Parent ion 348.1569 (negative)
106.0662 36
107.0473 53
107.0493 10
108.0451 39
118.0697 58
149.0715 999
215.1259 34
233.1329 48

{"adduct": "[M-H]-", "formula": "C17H23N3O5", "rdbe": "8", "smiles": "NC(=O)NCc1ccc(C(=O)N(CCC(=O)O)CC2CCCO2)cc1", "instrument": "Bruker timsTOF Pro 2", "collision_energy": "60 eV", "ccs": "181.8"}
